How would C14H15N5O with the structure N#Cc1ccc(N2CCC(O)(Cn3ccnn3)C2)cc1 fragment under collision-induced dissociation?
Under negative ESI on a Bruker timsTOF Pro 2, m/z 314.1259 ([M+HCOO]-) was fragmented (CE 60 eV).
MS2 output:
- dominant, 30-100%: 68.0257, 102.0350
- intermediate, 5-30%: 115.0289, 117.0455, 130.0670, 131.0614, 157.0795, 185.0704
- minor, 0-5%: 156.0438
